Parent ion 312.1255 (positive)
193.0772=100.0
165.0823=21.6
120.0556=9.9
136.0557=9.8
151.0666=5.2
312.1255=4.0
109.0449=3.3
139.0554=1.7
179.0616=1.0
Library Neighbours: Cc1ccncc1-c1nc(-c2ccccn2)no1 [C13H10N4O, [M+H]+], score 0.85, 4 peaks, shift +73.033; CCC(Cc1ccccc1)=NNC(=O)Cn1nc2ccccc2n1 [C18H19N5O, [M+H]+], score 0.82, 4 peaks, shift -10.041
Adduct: [M+H]+
Formula: C16H14FN5O
Fragments: 193.0772 C10H10FN2O+; 165.0823 C9H10FN2+; 151.0666 C8H8FN2+; 136.0557 C8H7FN+; 120.0556 C6H6N3+
Smiles: CC(=NNC(=O)Cn1nc2ccccc2n1)c1ccc(F)cc1
Instrument: Orbitrap ID-X
Collision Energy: NCE 30%
